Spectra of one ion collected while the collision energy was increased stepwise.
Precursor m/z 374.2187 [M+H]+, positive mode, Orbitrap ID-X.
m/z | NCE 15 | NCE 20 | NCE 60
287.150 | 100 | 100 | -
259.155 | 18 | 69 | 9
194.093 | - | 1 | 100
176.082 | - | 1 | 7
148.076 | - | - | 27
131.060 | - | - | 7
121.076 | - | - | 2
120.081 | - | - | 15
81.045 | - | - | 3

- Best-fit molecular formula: C19H27N5O3
- What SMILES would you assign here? O=C(C1CCCCN1C(=O)c1ccc(N2CCCC2)nn1)N1CCOCC1
